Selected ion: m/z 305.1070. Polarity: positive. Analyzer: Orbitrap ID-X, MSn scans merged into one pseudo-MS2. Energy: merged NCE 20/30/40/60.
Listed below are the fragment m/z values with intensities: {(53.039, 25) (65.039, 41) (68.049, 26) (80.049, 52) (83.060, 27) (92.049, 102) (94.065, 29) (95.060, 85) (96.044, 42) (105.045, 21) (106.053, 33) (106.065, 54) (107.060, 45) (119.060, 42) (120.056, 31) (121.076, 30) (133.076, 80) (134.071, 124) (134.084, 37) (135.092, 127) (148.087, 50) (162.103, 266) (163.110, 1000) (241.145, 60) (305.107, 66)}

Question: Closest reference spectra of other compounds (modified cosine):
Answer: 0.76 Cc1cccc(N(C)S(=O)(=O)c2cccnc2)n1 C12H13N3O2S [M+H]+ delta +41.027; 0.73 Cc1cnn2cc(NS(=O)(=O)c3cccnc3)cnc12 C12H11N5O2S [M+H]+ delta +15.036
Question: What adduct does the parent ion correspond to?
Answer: [M+H]+
Question: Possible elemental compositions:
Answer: C14H16N4O2S (+1.1 ppm), C11H23ClFO4P (-3.1 ppm), C11H20ClF3N2S (+3.1 ppm); 26 CHNOPSFCl formulas within 5 ppm
Question: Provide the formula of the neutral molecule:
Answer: C14H16N4O2S
Question: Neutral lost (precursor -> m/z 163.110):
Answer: C5H4NO2S
Question: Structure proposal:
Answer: Cn1cc(C2=CCCN(S(=O)(=O)c3ccccn3)C2)cn1
